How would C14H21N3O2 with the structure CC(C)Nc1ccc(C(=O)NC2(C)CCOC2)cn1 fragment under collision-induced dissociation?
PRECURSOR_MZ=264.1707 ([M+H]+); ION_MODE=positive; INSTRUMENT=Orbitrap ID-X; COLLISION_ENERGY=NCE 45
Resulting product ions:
```text
56.0128 / 0.21
67.0539 / 0.06 C5H7+
85.0644 / 0.16 C5H9O+
95.0487 / 0.10 C6H7O+
95.0600 / 0.14 C5H7N2+
98.0597 / 0.04 C5H8NO+
111.0548 / 0.03
121.0392 / 1.00 C6H5N2O+
138.0658 / 0.89 C6H8N3O+
139.0499 / 0.04
222.1236 / 0.30 C11H16N3O2+
264.1707 / 0.12 C14H22N3O2+
```
